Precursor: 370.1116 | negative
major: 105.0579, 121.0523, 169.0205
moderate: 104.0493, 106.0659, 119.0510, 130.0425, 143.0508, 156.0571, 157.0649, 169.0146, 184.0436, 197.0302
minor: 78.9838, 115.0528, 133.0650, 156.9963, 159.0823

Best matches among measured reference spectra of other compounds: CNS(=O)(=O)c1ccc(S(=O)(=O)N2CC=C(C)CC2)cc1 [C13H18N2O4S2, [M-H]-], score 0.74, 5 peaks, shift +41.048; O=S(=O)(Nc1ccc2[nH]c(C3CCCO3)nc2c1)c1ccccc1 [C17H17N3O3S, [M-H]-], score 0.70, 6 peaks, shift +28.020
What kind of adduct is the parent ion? [M-H]-
State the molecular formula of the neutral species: C20H21NO4S
Propose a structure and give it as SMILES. C1(C(=O)Nc2cc(C)ccc2S(C)(=O)=O)CC12CCOc1ccccc12
Instrument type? Bruker timsTOF Pro 2
Which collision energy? 60 eV
Collision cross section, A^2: 199.4
